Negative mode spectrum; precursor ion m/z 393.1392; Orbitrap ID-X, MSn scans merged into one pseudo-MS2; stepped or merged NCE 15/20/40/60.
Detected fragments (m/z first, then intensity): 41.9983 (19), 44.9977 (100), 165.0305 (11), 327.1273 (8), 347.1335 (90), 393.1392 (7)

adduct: [M+HCOO]-
fragments: 347.1335 C14H18F3N4O3-; 327.1273 C14H17F2N4O3-; 165.0305 C7H5N2O3-; 41.9983 CNO-
neutral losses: CH2O2 (formic acid from the adduct) to 347.1335
diagnostic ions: 41.9983 = cyanate
formula: C14H19F3N4O3
groups: amide; tertiary amine; urea; piperazine; furan; trifluoromethyl
name: N-[(5-carbamoylfuran-2-yl)methyl]-3-methyl-4-(2,2,2-trifluoroethyl)piperazine-1-carboxamide
smiles: FC(F)(F)CN1CCN(C(=O)NCc2ccc(C(N)=O)o2)CC1C
